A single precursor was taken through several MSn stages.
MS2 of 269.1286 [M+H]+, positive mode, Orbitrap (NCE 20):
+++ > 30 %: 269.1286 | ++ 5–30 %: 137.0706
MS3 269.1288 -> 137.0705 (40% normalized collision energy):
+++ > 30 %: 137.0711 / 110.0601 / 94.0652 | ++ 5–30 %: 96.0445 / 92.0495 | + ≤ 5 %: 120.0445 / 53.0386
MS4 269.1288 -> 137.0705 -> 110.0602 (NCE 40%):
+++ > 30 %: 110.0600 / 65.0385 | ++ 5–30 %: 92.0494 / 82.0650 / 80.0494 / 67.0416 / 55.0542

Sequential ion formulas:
C16H17N2O2+ -(C9H8O)-> C7H9N2O+ -(CHN)-> C6H8NO+
- Elemental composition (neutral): C16H16N2O2
- Identify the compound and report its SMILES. Cc1ccc(C(=O)NC2c3ccccc3CC2O)cn1
